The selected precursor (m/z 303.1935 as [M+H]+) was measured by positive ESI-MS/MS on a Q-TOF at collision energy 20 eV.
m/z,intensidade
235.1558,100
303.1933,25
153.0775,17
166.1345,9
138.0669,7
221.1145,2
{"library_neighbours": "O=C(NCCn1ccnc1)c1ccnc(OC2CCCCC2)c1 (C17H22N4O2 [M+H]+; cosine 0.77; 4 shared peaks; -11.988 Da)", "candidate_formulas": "C17H25F3O (+1.6 ppm), C14H26F4O2 (-2.2 ppm), C15H22N6O (+2.4 ppm), C15H30N2S2 (+3.9 ppm), C17H31ClS (+9.0 ppm); 16 CHNOPSFCl formulas within 10 ppm", "formula": "C15H22N6O", "smiles": "O=C(NCCn1ccnc1)Nc1ccnn1C1CCCCC1"}
